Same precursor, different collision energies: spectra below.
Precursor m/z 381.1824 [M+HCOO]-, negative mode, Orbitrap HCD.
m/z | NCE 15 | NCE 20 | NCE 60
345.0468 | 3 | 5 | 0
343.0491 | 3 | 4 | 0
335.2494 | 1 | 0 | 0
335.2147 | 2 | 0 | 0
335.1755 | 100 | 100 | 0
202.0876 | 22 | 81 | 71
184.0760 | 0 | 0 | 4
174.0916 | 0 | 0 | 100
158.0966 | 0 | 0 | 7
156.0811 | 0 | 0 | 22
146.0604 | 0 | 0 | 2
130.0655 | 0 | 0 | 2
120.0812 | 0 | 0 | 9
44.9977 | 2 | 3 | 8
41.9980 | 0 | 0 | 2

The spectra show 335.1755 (C21H23N2O2-) as the strongest signal at low energy, with 174.0916 (C11H12NO-) taking its place at high energy.
Question: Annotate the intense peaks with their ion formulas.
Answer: 335.1755 C21H23N2O2-, 202.0876 C12H12NO2-, 174.0916 C11H12NO-, 156.0811 C11H10N-
Question: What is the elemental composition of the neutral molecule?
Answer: C21H24N2O2
Question: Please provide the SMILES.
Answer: Cc1ccc(NC(=O)C2CC(=O)N(c3ccc(C)cc3C)C2)c(C)c1
Question: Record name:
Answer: N,1-bis(2,4-dimethylphenyl)-5-oxopyrrolidine-3-carboxamide
